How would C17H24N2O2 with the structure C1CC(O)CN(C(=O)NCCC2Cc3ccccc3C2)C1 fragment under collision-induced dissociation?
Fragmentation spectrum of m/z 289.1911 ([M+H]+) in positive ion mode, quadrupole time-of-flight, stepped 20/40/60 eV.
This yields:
84.082/68 C5H10N+
102.092/65 C5H12NO+
117.071/7 C9H9+
128.070/11 C6H10NO2+
145.102/9 C11H13+
271.181/7 C17H23N2O+
289.192/100 C17H25N2O2+
Ion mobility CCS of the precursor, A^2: 165.0
